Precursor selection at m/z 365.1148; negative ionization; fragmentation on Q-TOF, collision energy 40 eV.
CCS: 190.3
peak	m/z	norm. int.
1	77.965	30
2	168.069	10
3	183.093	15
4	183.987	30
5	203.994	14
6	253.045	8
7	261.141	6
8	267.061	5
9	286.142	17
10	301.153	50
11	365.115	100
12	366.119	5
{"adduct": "[M-H]-", "candidate_formulas": "C15H21F3N2O3S (-1.2 ppm), C13H21ClF2N6S (+4.3 ppm), C19H21F2O3P (+6.7 ppm); 122 CHNOPSFCl formulas within 10 ppm", "formula": "C15H21F3N2O3S", "precursor_ion": "C15H20F3N2O3S-", "fragments": "286.142 C15H19F3NO-, 267.061 C12H12FN2O2S-, 203.994 C7H4F2NO2S-, 183.987 C7H3FNO2S-, 77.965 NO2S-", "smiles": "CC1(C)CN(c2ccc(S(N)(=O)=O)c(C(F)(F)F)c2)CC(C)(C)O1"}
